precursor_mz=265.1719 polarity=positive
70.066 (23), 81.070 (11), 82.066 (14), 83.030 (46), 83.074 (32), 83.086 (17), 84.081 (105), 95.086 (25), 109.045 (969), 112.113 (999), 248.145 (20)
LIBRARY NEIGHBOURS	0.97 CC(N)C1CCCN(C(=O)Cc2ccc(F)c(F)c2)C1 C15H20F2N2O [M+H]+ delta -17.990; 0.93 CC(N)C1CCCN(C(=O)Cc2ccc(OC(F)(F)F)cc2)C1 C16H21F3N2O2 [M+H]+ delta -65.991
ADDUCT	[M+H]+
FORMULA	C15H21FN2O
GROUPS	amide, primary amine, benzene ring, piperidine, aryl fluoride
SMILES	C(C(=O)N1CCCC(C(C)N)C1)c1cccc(F)c1
INSTRUMENT	Bruker timsTOF Pro 2
COLLISION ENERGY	40 eV
CCS	158.9
